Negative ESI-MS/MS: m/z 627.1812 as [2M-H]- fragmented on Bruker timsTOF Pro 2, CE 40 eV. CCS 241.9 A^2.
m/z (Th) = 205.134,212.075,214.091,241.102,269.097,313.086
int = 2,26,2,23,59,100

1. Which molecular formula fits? C13H18N2O5S
2. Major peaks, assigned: 313.086 C13H17N2O5S-; 269.097 C12H17N2O3S-; 241.102 C11H17N2O2S-; 212.075 C10H14NO2S-
3. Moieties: carboxylic acid, amide, sulfonamide, benzene ring
4. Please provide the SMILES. CC(C)(C)NS(=O)(=O)c1ccc(C(=O)NCC(=O)O)cc1
